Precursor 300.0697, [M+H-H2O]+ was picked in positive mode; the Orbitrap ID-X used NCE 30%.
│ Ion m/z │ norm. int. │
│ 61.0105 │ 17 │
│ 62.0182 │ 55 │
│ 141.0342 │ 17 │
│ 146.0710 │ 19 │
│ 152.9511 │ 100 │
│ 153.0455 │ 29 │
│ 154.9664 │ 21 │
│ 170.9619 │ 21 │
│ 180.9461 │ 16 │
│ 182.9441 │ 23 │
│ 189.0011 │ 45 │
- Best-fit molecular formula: C13H16FNO5S
- Annotation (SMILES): COc1ccc(S(=O)(=O)NC2CCC(C(=O)O)C2)cc1F
- So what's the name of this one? rac-(1R,3S)-3-(3-fluoro-4-methoxybenzenesulfonamido)cyclopentane-1-carboxylic acid
